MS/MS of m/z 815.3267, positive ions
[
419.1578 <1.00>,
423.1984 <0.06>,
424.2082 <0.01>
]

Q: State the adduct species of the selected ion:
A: [2M+Na]+
Q: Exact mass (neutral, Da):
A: 396.1685
Q: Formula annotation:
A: C22H24N2O5
Q: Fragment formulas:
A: 419.1578 C22H24N2NaO5+
Q: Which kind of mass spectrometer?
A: Bruker timsTOF Pro 2
Q: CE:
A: 40 eV
Q: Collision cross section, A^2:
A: 269.6
